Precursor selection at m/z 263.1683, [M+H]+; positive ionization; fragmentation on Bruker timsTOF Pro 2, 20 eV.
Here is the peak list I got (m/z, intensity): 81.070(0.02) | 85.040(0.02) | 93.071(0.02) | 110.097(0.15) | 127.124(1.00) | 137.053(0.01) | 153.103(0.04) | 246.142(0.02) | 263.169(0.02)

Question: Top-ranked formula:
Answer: C11H20F2N4O
Question: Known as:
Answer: 8-amino-N-(3-amino-2,2-difluoropropyl)-6-azaspiro[3.4]octane-6-carboxamide
Question: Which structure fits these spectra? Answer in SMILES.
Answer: NCC(F)(F)CNC(=O)N1CC(N)C2(CCC2)C1
